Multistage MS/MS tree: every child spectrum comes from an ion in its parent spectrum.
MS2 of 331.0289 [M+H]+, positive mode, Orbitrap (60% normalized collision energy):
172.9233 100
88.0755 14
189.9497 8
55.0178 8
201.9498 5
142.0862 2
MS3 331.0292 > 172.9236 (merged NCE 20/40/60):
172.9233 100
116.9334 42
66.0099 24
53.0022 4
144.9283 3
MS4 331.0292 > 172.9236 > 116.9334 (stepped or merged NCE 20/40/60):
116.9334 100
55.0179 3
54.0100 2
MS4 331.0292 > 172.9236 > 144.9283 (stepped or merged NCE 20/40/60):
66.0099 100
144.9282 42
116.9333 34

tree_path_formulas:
C12H16BrN2O4+ -(C7H14N2O2)-> C5H2BrO2+ -(C2O2)-> C3H2Br+
C12H16BrN2O4+ -(C7H14N2O2)-> C5H2BrO2+ -(CO)-> C4H2BrO+
Q: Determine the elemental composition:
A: C12H15BrN2O4
Q: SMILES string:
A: O=C(NCCC(=O)N1CCOCC1)c1ccc(Br)o1
